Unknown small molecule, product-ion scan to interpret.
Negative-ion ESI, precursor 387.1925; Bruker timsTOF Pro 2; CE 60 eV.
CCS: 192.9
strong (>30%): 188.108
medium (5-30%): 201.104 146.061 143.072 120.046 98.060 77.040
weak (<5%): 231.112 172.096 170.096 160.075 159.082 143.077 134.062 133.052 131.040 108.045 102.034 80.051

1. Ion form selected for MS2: [M-H]-
2. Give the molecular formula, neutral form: C21H28N2O5
3. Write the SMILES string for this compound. O=C(c1ccccc1)N1CCCC(C(=O)NCC(C(=O)O)C2CCOCC2)C1
